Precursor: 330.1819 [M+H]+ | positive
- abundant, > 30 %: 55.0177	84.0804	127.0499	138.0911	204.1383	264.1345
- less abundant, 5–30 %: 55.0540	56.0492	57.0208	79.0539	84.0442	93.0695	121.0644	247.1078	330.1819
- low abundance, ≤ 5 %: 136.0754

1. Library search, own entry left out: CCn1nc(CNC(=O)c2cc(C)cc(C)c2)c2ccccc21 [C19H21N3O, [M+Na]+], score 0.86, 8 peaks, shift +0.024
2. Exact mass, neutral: 329.1739
3. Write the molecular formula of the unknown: C18H23N3O3
4. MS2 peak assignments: 138.0911 C8H12NO+, 84.0804 C5H10N+, 55.0177 C3H3O+
5. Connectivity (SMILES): COc1cnc(OC2CCN(C(=O)C3CC4C=CC3C4)CC2)nc1
6. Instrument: Orbitrap ID-X, MSn scans merged into one pseudo-MS2
7. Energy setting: stepped or merged NCE 20/30/40/60
